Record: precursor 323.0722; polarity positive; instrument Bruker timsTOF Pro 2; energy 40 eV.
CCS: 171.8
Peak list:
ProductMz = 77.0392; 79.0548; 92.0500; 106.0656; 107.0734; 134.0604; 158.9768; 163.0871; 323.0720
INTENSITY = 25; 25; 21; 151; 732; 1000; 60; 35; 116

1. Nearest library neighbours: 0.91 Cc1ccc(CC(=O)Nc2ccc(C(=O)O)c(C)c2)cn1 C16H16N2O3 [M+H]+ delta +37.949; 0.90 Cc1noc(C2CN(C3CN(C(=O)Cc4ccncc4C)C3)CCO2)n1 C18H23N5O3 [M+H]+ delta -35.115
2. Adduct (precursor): [M+H]+
3. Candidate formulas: C16H16Cl2N2O (+3.0 ppm), C6H14Cl2F2N8O (+4.2 ppm), C9H19ClO10 (-5.4 ppm), C12H6N10O2 (-8.1 ppm), C8H17ClF2N4O3S (-8.9 ppm); 92 CHNOPSFCl formulas within 10 ppm
4. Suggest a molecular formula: C16H16Cl2N2O
5. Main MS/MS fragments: 163.0871 C9H11N2O+, 158.9768 C7H5Cl2+, 134.0604 C8H8NO+, 107.0734 C7H9N+, 106.0656 C7H8N+
6. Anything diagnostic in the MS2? 77.0392 = phenyl
7. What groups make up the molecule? amide, benzene ring, pyridine, aryl chloride
8. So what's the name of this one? N-[(3,4-dichlorophenyl)methyl]-N-methyl-2-(6-methylpyridin-3-yl)acetamide
9. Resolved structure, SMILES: Cc1ccc(CC(=O)N(C)Cc2ccc(Cl)c(Cl)c2)cn1
